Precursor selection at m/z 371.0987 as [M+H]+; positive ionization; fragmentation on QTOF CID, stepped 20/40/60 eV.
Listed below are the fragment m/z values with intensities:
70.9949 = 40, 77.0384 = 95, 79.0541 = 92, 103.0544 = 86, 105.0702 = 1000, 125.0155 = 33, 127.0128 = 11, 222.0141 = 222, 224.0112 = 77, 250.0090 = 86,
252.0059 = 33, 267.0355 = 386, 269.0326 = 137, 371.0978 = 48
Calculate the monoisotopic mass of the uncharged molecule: 370.0907
Give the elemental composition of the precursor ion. C20H20ClN2OS+
What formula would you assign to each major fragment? 267.0355 C12H12ClN2OS+; 222.0141 C11H9ClNS+; 105.0702 C8H9+
What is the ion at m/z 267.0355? C12H12ClN2OS+
Mass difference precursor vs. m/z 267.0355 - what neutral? C8H8
Any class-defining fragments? 125.0155 = chlorobenzyl; 77.0384 = phenyl
Composition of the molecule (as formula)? C20H19ClN2OS
In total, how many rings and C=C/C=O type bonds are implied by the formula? 12
functional_groups: amide; benzene ring; thiazole; aryl chloride
What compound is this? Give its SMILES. CC(NC(=O)Cc1csc(Cc2cccc(Cl)c2)n1)c1ccccc1
